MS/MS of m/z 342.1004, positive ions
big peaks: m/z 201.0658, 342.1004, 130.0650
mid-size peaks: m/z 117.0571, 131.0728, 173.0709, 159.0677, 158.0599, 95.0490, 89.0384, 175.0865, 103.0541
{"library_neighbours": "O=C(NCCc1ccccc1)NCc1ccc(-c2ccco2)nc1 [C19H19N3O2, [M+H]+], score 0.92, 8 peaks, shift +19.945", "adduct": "[M+H]+", "neutral_mass": "341.0931", "candidate_formulas": "C18H16ClN3O2 (+0.1 ppm), C17H16N3O3P (+0.6 ppm), C10H20ClN5O4S (+2.0 ppm), C16H20FNO2S2 (+3.4 ppm), C11H13ClFN9O (+4.6 ppm); 36 CHNOPSFCl formulas within 5 ppm", "formula": "C18H16ClN3O2", "smiles": "O=C(NCc1ccc(Cl)cc1)NCc1ccc(-c2ccoc2)nc1", "instrument": "Orbitrap ID-X, MSn scans merged into one pseudo-MS2", "collision_energy": "NCE 20/40/45/60 merged"}
